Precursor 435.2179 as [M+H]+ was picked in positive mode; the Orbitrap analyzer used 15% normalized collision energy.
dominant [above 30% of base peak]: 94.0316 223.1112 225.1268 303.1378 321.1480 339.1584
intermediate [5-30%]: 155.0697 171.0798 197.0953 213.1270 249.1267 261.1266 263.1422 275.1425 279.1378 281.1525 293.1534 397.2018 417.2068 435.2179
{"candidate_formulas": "C24H31FO6 (+0.4 ppm), C17H29ClF2N8O (-3.4 ppm), C17H36F2N2O4S2 (+5.0 ppm); 74 CHNOPSFCl formulas within 5 ppm", "formula": "C24H31FO6", "smiles": "CC1(C)OC2CC3C4CC(F)C5=CC(=O)C=CC5(C)C4C(O)CC3(C)C2(C(=O)CO)O1", "name": "flunisolide"}
